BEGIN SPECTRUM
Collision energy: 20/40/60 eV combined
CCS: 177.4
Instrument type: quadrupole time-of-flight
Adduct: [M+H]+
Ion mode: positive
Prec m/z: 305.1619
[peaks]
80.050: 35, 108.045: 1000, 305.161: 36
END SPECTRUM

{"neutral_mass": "304.1535", "candidate_formulas": "C15H20N4O3 (+3.6 ppm), C9H22F2N4O5 (-4.0 ppm), C12H24ClF3N2O (+5.6 ppm), C11H24F3N2O2P (+6.2 ppm), C20H20N2O (-9.7 ppm); 22 CHNOPSFCl formulas within 10 ppm", "formula": "C15H20N4O3", "fragments": "108.045 C6H6NO+; 80.050 C5H6N+", "smiles": "Cc1noc(C2CC(O)C(CNC(=O)c3ccn(C)c3)C2)n1"}
